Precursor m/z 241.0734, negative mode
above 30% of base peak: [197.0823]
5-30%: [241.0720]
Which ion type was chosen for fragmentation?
[M-H]-
Neutral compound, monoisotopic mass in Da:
242.0804
Possible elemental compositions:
C12H10N4O2 (+1.2 ppm), C9H19FO2S2 (-1.5 ppm), C6H16Cl2N6 (-2.8 ppm), C12H18OS2 (+3.2 ppm), C7H11ClN8 (+4.8 ppm); 9 CHNOPSFCl formulas within 5 ppm
Anyone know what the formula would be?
C12H10N4O2
Give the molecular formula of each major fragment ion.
197.0823 C11H9N4-
Structure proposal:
Cn1cc(-c2cn3ccc(C(=O)O)cc3n2)cn1
Instrument:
Orbitrap ID-X
Which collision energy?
30% (normalized)
